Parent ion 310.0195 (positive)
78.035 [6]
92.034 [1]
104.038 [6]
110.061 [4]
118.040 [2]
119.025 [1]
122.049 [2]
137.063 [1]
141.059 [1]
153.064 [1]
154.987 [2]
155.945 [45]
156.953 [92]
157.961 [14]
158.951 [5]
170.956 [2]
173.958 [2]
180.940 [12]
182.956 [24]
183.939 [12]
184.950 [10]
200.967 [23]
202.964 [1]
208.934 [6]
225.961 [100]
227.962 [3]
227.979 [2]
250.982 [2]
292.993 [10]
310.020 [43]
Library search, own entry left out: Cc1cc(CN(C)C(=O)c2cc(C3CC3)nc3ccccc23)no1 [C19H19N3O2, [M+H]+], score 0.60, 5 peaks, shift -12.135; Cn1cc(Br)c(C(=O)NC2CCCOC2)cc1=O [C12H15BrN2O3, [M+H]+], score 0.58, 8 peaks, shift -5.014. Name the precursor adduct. [M+H]+. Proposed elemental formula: C12H12BrN3O2. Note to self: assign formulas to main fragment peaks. 292.993 C12H10BrN2O2+, 225.961 C7H5BrN3O+, 208.934 C7H2BrN2O+, 157.961 C5H5BrN+, 156.953 C5H4BrN+, 155.945 C5H3BrN+, 104.038 C6H4N2+, 78.035 C5H4N+. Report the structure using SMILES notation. c1c(Br)cncc1-c1nc(C2CCOCC2)no1. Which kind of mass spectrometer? Bruker timsTOF Pro 2. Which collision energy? 20/40/60 eV combined. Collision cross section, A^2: 170.8.
